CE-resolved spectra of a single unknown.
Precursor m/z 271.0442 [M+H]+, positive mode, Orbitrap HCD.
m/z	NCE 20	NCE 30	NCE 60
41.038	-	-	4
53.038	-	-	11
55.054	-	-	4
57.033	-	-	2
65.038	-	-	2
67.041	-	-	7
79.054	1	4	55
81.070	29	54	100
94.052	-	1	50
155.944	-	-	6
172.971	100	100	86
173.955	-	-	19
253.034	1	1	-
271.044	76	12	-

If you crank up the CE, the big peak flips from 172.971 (C5H6BrN2+) to 81.070 (C6H9+).
Annotate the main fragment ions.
172.971 C5H6BrN2+, 94.052 C5H6N2+, 81.070 C6H9+, 79.054 C6H7+, 53.038 C4H5+
What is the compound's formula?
C11H15BrN2O
Structure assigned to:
(1r,4r)-4-((5-bromopyridin-2-yl)amino)cyclohexanol
Structure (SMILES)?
OC1CCC(Nc2ccc(Br)cn2)CC1
